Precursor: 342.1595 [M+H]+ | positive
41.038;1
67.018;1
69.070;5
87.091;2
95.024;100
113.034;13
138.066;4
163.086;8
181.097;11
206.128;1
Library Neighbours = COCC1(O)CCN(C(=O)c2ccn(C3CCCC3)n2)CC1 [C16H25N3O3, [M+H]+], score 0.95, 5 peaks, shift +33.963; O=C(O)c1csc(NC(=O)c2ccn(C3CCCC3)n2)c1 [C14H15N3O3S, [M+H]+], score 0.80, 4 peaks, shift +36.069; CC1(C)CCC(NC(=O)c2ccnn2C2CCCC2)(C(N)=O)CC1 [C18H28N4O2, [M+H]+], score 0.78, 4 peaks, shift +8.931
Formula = C14H23N5O3S
Rdbe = 6
Smiles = CNS(=O)(=O)N1CCN(C(=O)c2ccn(C3CCCC3)n2)CC1
Instrument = Orbitrap ID-X
Collision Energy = 60% (normalized)
